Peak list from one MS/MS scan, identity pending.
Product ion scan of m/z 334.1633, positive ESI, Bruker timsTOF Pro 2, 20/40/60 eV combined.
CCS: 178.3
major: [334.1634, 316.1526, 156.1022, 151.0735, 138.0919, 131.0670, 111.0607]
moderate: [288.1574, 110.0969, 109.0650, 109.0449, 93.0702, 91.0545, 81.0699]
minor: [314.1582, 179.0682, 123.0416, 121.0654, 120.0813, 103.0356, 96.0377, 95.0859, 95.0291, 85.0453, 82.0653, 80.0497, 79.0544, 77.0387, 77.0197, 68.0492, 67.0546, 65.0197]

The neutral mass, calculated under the [M+H]+ assumption, is 334.1633 - 1.0073 = 333.1560 Da.
40 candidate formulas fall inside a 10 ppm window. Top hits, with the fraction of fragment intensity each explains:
C11H20FN7O4 -0.2 ppm, 83%
C16H22F3NO3 +2.5 ppm, 100%
C16H25F2NO2S -4.2 ppm, 79%
C19H21F2NO2 +6.0 ppm, 91%
Flag: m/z 123.0416 has no C19H21F2NO2-derived formula; C16H22F3NO3 gives C5H6F3+.
Preferred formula C16H22F3NO3 -- +2.5 ppm, RDBE 5, strongest fragment support.
Can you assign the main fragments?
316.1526 C16H21F3NO2+, loss of water (H2O)
156.1022 C8H14NO2+, loss of C8H9F3O
138.0919 C8H12NO+, loss of C8H11F3O2
131.0670 C7H9F2+, loss of C9H14FNO3
111.0607 C7H8F+, loss of C9H15F2NO3
Suggested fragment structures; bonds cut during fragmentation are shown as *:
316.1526 *C(=O)C1CC12CCN(C(=O)C1CCCC(C(F)(F)F)C1)CC2
156.1022 *N1CCC2(CC1)CC2C(=O)O
The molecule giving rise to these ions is O=C(O)C1CC12CCN(C(=O)C1CCCC(C(F)(F)F)C1)CC2 (C16H22F3NO3).
